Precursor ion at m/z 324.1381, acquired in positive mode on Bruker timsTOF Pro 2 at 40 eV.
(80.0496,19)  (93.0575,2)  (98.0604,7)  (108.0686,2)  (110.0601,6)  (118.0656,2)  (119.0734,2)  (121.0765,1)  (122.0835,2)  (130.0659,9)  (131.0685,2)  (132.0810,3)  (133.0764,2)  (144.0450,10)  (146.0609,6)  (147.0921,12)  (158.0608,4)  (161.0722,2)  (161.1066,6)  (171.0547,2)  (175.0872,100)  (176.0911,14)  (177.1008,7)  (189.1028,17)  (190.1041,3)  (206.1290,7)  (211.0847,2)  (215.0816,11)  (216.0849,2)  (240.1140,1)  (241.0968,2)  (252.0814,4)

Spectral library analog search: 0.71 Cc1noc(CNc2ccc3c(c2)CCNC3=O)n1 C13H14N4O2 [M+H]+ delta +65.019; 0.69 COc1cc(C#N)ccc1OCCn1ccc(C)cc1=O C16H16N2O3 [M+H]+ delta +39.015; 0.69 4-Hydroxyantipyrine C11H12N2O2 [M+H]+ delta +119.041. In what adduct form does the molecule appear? [M+H]+. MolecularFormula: C15H21N3O3S. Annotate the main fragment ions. 189.1028 C11H13N2O+; 177.1008 C10H13N2O+; 175.0872 C10H11N2O+; 147.0921 C9H11N2+; 144.0450 C9H6NO+; 130.0659 C9H8N+; 98.0604 C5H8NO+; 80.0496 C5H6N+. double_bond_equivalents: 7. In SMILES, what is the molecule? C1(=O)CC(CNS(=O)(=O)CC2CC2)C(c2ccncc2)N1C.
